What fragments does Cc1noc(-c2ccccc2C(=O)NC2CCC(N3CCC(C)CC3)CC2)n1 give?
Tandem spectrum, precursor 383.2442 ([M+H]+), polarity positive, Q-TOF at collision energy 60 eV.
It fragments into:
# HIGH, above 30% of base peak
130.030 [C8H4NO+] 187.051 [C10H7N2O2+]
# MID, 5-30%
102.035 [C7H4N+] 100.113 [C6H14N+] 90.034 [C6H4N+] 131.061 [C8H7N2+]
Collision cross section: 188.6
